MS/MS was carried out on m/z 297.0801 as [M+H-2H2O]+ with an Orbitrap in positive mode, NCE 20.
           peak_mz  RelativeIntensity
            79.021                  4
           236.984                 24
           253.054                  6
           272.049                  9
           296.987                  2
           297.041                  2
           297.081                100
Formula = C17H17ClN2O3
Smiles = C(=O)(Nc1cc(Cl)ccc1C)c1ccnc(OC2CCOC2)c1
